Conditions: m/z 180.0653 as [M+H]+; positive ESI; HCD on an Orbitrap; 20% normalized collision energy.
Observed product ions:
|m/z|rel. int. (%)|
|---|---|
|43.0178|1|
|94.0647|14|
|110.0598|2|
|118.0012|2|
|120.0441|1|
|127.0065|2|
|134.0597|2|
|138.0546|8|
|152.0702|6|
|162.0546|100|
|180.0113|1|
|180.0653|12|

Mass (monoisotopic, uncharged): 179.0582. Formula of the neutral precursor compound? C9H9NO3. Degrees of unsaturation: 6. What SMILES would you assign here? CC(=O)Nc1cccc(C(=O)O)c1. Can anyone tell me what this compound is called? 3-Acetamidobenzoic acid.
